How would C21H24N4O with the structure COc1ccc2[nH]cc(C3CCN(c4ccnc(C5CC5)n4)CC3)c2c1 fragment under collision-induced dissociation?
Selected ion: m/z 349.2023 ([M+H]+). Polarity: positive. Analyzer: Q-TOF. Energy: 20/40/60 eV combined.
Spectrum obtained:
119.061 ... 0.05 / 146.063 ... 0.09 / 148.088 ... 0.16
160.085 ... 0.10 / 162.103 ... 0.03 / 172.077 ... 0.07
173.084 ... 0.08 / 174.102 ... 0.11 / 175.110 ... 0.04
199.099 ... 0.02 / 200.116 ... 0.03 / 202.135 ... 0.05
265.122 ... 0.03 / 333.172 ... 0.02 / 349.203 ... 1.00
